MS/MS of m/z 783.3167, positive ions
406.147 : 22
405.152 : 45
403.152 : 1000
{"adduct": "[2M+Na]+", "neutral_mass": "380.1631", "formula": "C16H24N6O3S", "instrument": "Bruker timsTOF Pro 2", "collision_energy": "20/40/60 eV combined", "ccs": "271.5"}
